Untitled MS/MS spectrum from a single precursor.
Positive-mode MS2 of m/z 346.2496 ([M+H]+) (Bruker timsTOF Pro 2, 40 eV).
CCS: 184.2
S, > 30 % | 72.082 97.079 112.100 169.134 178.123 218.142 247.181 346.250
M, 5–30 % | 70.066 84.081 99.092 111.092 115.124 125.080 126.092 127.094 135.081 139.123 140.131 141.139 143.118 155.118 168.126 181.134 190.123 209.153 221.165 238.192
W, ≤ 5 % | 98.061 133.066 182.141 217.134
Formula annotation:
C20H31N3O2
Canonical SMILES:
Cc1ccccc1OCCN1CCN(C2CCN(C(C)C)C2=O)CC1
